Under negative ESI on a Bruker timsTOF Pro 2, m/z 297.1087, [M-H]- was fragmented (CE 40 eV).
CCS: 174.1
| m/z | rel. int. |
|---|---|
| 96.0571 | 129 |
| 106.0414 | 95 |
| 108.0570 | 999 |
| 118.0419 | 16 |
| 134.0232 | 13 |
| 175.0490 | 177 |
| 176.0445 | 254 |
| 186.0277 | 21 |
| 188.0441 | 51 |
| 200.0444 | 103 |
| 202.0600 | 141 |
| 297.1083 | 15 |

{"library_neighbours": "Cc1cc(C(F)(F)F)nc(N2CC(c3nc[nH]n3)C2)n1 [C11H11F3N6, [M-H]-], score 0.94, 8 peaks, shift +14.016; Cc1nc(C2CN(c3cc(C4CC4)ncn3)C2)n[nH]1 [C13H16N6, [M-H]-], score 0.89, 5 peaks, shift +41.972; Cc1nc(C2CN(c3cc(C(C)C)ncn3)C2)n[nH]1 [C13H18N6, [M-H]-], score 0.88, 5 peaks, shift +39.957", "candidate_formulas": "C12H13F3N6 (+2.0 ppm), C11H23O7P (-7.3 ppm), C12H23ClO6 (-7.8 ppm); 35 CHNOPSFCl formulas within 10 ppm", "formula": "C12H13F3N6", "rdbe": "8", "smiles": "Cc1cc(C(F)(F)F)nc(N2CC(c3n[nH]c(C)n3)C2)n1", "name": "4-methyl-2-[3-(5-methyl-1H-1,2,4-triazol-3-yl)azetidin-1-yl]-6-(trifluoromethyl)pyrimidine"}
